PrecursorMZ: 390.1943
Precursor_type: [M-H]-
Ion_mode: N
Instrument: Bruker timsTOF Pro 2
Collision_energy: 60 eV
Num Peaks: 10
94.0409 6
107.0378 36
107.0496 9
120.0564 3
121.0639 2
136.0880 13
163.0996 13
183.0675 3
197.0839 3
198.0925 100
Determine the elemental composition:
C22H25N5O2
Identify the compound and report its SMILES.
Cc1ccc(Oc2ccccc2NC(=O)CN2CCCC(c3nnc[nH]3)C2)cc1
